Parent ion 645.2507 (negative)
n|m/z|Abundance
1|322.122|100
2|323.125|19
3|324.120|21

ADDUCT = [2M-H]-
FORMULA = C17H22ClNO3
FRAGMENTS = 322.122 C17H21ClNO3-
RDBE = 7
INSTRUMENT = Bruker timsTOF Pro 2
COLLISION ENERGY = 20 eV
CCS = 257.9
